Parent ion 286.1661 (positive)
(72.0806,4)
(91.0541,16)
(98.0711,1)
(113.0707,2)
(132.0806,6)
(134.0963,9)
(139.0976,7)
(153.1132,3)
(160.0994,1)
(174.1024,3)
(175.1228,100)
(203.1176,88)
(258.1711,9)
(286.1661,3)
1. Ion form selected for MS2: [M+H]+
2. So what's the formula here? C15H19N5O
3. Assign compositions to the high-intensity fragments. 203.1176 C12H15N2O+; 175.1228 C11H15N2+; 91.0541 C7H7+
4. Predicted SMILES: Cn1ncnc1CN1CCN(Cc2ccccc2)C(=O)C1
5. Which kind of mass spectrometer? Orbitrap ID-X
6. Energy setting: 30% (normalized)
